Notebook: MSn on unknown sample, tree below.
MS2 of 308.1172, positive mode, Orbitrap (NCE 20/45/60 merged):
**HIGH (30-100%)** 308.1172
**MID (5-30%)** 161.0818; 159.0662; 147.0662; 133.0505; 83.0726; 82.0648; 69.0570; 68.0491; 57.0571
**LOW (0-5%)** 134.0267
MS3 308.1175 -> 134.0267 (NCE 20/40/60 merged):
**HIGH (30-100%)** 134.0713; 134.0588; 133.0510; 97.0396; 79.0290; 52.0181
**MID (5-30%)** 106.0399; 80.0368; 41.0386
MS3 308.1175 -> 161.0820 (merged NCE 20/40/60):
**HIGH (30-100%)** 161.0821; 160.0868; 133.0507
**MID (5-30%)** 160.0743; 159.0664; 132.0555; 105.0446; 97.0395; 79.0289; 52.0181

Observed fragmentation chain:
C13H18N5O2S+ -(C9H10N4)-> C4H8NO2S+
C13H18N5O2S+ -(C5H9NO2S)-> C8H9N4+
Question: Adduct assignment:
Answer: [M+H]+
Question: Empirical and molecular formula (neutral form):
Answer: C13H17N5O2S
Question: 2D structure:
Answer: N#Cc1nccnc1N1CCCN(S(=O)(=O)C2CC2)CC1
